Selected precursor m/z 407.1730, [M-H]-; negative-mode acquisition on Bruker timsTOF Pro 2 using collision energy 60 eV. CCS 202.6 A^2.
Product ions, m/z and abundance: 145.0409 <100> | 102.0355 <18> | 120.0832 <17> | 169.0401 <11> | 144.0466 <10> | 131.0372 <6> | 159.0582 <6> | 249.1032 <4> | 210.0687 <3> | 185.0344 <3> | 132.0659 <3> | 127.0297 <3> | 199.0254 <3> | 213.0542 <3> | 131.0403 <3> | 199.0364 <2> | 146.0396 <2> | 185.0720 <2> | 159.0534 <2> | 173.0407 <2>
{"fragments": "145.0409 C8H5N2O-; 120.0832 C8H10N-; 102.0355 C7H4N-", "formula": "C22H24N4O4", "smiles": "COCCN(CC(=O)Nc1cccc(C)c1C)C(=O)c1n[nH]c(=O)c2ccccc12"}
